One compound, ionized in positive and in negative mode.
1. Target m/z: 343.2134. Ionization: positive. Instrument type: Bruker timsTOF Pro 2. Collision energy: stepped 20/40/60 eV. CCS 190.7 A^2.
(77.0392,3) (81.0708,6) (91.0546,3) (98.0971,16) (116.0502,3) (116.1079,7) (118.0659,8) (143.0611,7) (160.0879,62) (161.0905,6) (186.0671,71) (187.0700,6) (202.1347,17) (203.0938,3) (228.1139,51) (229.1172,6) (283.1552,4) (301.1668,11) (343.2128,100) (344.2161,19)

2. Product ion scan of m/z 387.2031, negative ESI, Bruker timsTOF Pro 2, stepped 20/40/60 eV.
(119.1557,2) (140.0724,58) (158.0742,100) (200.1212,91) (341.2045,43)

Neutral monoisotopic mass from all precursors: 342.2061 from 343.2134 as [M+H]+, 342.2049 from 387.2031 as [M+HCOO]-.
formula	C19H26N4O2
fragments	from the [M+H]+ precursor, 228.1139 C13H14N3O+, 202.1347 C12H16N3+, 186.0671 C10H8N3O+, 160.0879 C9H10N3+, 98.0971 C6H12N+
smiles	CC(C)n1nc(-c2ccccc2)cc1NC(=O)NC1CCCCC1O
